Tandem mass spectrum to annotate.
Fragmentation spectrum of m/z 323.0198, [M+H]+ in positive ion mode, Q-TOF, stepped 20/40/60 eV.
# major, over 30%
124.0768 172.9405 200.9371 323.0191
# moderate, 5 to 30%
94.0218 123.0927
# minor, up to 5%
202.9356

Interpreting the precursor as [M+H]+ gives M = 323.0198 - 1.0073, i.e. 322.0125 Da.
Elemental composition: C14H12BrFN2O, +2.5 ppm, RDBE 9.
Fragment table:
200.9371 C7H3BrFO+, loss of C7H10N2
172.9405 C6H3BrF+, loss of C8H10N2O
94.0218 C6H3F+, loss of C8H10BrN2O
Putative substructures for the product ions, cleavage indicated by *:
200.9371 *C(=O)c1cc(F)ccc1Br
172.9405 *c1cc(F)ccc1Br
94.0218 *c1ccc(F)cc1*
These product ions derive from Cc1cc(NC(=O)c2cc(F)ccc2Br)cc(C)n1, molecular formula C14H12BrFN2O.
